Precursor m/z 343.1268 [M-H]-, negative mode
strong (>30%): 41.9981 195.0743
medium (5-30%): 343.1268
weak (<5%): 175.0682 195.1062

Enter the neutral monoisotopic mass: 344.1348
Elemental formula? C16H19F3N2O3
Annotated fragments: 41.9981 CNO-
Write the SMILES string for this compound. O=C(O)C(CNC(=O)N1CCC(C(F)(F)F)CC1)c1ccccc1
Which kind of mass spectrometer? Orbitrap ID-X
CE: NCE 15/20/60 merged
